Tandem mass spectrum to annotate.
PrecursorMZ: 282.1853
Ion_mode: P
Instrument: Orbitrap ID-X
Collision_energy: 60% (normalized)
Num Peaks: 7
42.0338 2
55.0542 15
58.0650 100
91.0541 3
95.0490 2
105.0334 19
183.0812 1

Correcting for [M+H]+, the parent compound comes out at 282.1853 - 1.0073 = 281.1780 Da.
Against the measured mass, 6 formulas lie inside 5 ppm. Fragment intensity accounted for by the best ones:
C19H23NO +0.2 ppm, 100%
C11H25ClFN5 -0.8 ppm, 97%
C9H21F2N7O +1.6 ppm, 83%
C16H24FNO2 -3.9 ppm, 100%
C14H23F4N +4.8 ppm, 83%
Rather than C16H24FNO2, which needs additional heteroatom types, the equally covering C19H23NO is selected (+0.2 ppm, RDBE 9).
Assign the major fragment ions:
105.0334 C7H5O+, loss of C12H19N
91.0541 C7H7+, loss of C12H17NO
58.0650 C3H8N+, loss of C16H16O; dimethyliminium
55.0542 C4H7+, loss of C15H17NO
Cleavage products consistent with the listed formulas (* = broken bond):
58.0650 *CN(C)C
Identify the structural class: Diphenylmethanes
Annotated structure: Blarcamesine (C19H23NO), CN(C)CC1CCOC1(c1ccccc1)c1ccccc1
